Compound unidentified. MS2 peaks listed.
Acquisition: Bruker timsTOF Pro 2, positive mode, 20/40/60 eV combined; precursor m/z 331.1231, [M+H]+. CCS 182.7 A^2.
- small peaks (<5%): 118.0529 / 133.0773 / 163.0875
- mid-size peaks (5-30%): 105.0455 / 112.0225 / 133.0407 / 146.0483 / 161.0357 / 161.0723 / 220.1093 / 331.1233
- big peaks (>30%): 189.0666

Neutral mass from [M+H]+: 331.1231 - 1.0073 = 330.1158 Da.
Accurate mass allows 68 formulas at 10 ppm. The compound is C16H18N4O2S (+2.4 ppm, 10 rings plus double bonds).
Main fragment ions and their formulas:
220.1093 C11H14N3O2+, loss of C5H5NS
189.0666 C10H9N2O2+, loss of C6H10N2S
161.0723 C9H9N2O+, loss of C7H10N2OS
161.0357 C8H5N2O2+, loss of C8H14N2S
133.0407 C7H5N2O+, loss of C9H14N2OS
112.0225 C5H6NS+, loss of C11H13N3O2
105.0455 C6H5N2+, loss of C10H14N2O2S
Fragment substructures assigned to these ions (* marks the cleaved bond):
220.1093 *N(C)C(=O)c1ccc2c(c1)[nH]c(=O)n2CC
189.0666 *C(=O)c1ccc2c(c1)[nH]c(=O)n2CC
161.0723 *c1ccc2c(c1)[nH]c(=O)n2CC
161.0357 *C(=O)c1ccc2c(c1)[nH]c(=O)n2*
The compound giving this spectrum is 1-ethyl-N-methyl-2-oxo-N-[2-(1,3-thiazol-2-yl)ethyl]-2,3-dihydro-1H-1,3-benzodiazole-5-carboxamide, C16H18N4O2S, SMILES CCn1c(=O)[nH]c2cc(C(=O)N(C)CCc3nccs3)ccc21.
